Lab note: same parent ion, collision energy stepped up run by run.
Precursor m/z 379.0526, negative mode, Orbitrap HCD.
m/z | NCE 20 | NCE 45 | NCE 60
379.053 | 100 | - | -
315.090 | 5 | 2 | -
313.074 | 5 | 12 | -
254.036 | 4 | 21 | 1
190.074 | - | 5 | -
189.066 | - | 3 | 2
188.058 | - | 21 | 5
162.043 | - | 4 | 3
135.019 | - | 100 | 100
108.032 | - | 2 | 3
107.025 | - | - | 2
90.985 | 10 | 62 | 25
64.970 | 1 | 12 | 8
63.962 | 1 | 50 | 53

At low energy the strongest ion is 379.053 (C17H16ClN2O4S-), but at high energy 135.019 (C6H3N2O2-) outgrows it.
adduct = [M-H]-
fragments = 313.074 C17H14ClN2O2-; 188.058 C10H8N2O2-; 135.019 C6H3N2O2-; 90.985 C2H3O2S-; 64.970 HO2S-; 63.962 O2S-
formula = C17H17ClN2O4S
smiles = O=C(Nc1ccc(=O)n(Cc2ccccc2Cl)c1)C1CCS(=O)(=O)C1
